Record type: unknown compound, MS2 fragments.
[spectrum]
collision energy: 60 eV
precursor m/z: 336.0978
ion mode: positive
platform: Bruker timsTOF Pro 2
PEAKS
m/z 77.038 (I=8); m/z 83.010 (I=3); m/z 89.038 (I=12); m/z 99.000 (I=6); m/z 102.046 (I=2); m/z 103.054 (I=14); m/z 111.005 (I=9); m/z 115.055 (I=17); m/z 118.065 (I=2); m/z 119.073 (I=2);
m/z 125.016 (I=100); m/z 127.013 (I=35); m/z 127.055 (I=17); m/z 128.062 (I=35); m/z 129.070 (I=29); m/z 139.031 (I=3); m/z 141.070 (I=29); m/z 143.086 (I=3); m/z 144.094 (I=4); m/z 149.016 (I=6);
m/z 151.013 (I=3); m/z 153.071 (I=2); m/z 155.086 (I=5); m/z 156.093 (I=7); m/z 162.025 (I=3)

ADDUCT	[M+H]+
PRECURSOR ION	C15H18ClF3NO2+
FORMULA	C15H17ClF3NO2
GROUPS	amide; benzene ring; trifluoromethyl; aryl chloride
NAME	N-{[4-(2-chlorophenyl)oxan-4-yl]methyl}-3,3,3-trifluoropropanamide
SMILES	O=C(CC(F)(F)F)NCC1(c2ccccc2Cl)CCOCC1
